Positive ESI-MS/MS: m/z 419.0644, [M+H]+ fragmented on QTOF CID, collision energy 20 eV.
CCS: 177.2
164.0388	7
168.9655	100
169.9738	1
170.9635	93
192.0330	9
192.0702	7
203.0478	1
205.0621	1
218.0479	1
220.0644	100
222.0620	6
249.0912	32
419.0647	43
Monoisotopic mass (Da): 418.0562. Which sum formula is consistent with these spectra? C16H23BrN2O4S. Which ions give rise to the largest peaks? 249.0912 C9H17N2O4S+, 220.0644 C8H14NO4S+, 192.0702 C7H14NO3S+, 192.0330 C6H10NO4S+, 168.9655 C7H6Br+, 164.0388 C5H10NO3S+. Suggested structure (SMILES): CCOC(=O)C1CCCN(S(=O)(=O)N(C)Cc2ccccc2Br)C1.
